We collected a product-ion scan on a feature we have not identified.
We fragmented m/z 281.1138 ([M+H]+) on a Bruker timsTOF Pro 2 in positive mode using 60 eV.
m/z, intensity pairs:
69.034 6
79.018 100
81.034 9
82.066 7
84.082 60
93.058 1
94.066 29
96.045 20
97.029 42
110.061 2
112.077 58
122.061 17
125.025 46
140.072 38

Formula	C13H16N2O5
Smiles	CN1CCC(C(=O)NCc2ccc(C(=O)O)o2)CC1=O
Name	5-{[(1-methyl-2-oxopiperidin-4-yl)formamido]methyl}furan-2-carboxylic acid
